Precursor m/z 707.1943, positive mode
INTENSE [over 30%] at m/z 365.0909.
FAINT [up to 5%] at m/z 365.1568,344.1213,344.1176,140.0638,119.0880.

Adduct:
[2M+Na]+
Give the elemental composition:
C18H18N2O3S
Total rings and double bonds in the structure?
11
Proposed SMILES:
CCc1ccccc1Cc1noc(-c2ccc(S(C)(=O)=O)cc2)n1
Which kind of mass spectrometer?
Bruker timsTOF Pro 2
CE:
40 eV
Collision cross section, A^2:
261.7
